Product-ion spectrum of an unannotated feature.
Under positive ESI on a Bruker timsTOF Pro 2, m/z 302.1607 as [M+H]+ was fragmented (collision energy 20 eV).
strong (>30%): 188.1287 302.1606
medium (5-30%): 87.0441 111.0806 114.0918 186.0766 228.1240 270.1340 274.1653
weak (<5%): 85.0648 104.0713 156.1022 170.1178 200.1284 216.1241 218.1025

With [M+H]+ as the ion type, we get M = 302.1607 - 1.0073 = 301.1534.
21 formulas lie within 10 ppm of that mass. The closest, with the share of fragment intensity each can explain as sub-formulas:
C14H23NO6 +2.9 ppm, 97%
C12H25F2NO3S +3.7 ppm, 74%
C12H20FN5O3 -5.3 ppm, 57%
Formula C14H23NO6 matches the most product ion signal (+2.9 ppm, 4 rings plus double bonds).
Identify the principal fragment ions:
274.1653 C13H24NO5+, loss of carbon monoxide (CO)
270.1340 C13H20NO5+, loss of methanol (CH4O)
228.1240 C11H18NO4+, loss of C3H6O2 (methyl acetate or propionic acid)
188.1287 C9H18NO3+, loss of C5H6O3
186.0766 C8H12NO4+, loss of C6H12O2
114.0918 C6H12NO+, loss of C8H12O5
111.0806 C7H11O+, loss of C7H13NO5
In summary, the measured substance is COC(=O)CCN(CC1CCCO1)C(=O)C1COCCO1, of composition C14H23NO6.
